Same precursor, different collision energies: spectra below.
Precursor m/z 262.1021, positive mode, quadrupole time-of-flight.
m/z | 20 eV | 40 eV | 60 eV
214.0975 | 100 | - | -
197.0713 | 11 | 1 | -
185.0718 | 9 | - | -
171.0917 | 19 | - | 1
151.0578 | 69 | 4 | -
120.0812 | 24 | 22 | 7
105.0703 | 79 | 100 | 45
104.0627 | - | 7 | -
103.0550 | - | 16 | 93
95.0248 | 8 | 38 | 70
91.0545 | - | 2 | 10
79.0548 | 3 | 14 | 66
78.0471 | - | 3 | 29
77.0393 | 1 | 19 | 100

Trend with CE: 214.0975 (C12H12N3O+) dominant early, 77.0393 (C6H5+) dominant late.
1. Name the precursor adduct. [M+H]+
2. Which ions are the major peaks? 214.0975 C12H12N3O+, 197.0713 C12H9N2O+, 151.0578 C9H11S+, 120.0812 C8H10N+, 105.0703 C8H9+, 103.0550 C8H7+, 95.0248 C4H3N2O+, 91.0545 C7H7+
3. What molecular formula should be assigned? C13H15N3OS
4. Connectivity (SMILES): CSCc1cccc(CNC(=O)c2cc[nH]n2)c1
